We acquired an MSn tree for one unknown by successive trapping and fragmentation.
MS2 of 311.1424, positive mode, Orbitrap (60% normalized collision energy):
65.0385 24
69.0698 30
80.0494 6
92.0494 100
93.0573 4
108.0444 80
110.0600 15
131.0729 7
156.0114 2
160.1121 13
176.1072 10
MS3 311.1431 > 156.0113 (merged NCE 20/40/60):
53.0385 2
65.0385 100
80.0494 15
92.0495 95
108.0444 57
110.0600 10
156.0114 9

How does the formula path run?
C15H23N2O3S+ -(C9H17NO)-> C6H6NO2S+
Q: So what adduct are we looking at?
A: [M+H]+
Q: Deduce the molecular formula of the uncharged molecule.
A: C15H22N2O3S
Q: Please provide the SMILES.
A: O=S(=O)(c1ccc(NC2CCCC2)cc1)N1CCOCC1
